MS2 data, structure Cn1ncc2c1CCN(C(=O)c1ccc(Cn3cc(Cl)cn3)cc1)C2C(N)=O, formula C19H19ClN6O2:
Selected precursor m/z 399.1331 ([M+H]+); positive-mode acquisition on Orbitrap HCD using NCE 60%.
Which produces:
191.037 100 C10H8ClN2+
219.032 58 C11H8ClN2O+
105.033 49 C7H5O+
131.001 19
155.060 12 C10H7N2+
89.039 9 C7H5+
158.996 9
156.068 7 C10H8N2+
